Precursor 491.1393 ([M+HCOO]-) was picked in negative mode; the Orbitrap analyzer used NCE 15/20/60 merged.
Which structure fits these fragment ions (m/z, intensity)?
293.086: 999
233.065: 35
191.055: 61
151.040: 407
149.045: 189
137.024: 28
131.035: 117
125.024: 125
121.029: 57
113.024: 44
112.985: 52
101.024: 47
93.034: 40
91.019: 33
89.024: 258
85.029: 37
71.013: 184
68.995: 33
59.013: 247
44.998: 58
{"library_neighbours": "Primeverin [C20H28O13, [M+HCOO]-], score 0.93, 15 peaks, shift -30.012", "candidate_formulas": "C24H28ClO4P (-0.6 ppm), C19H26O12 (-3.0 ppm), C12H26ClF3N4O8 (+4.4 ppm); 130 CHNOPSFCl formulas within 5 ppm", "formula": "C19H26O12", "fragments": "293.086 C11H17O9-; 151.040 C8H7O3-; 149.045 C5H9O5-; 89.024 C3H5O3-; 59.013 C2H3O2-", "diagnostic_ions": "59.013 = acetate or sugar cross-ring ion", "smiles": "O(C)C(=O)c1ccccc1OC1OC(COC2OCC(O)C(O)C2O)C(O)C(O)C1O", "name": "Gaultherin"}
